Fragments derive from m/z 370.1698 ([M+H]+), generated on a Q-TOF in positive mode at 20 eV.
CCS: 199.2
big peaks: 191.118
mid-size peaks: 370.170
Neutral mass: 369.1623
Possible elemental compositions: C19H23N5OS (+0.5 ppm), C18H27NO5S (+4.1 ppm), C16H29F2NO2S2 (+4.7 ppm), C15H31NO5S2 (-5.0 ppm); 61 CHNOPSFCl formulas within 10 ppm
Which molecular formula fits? C19H23N5OS
Unsaturation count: 11
Predicted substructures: pyridine, morpholine, thiophene, pyrimidine
Give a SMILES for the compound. Cc1nc(NCc2ccc(N3CCOC(C)C3)nc2)c2c(C)csc2n1
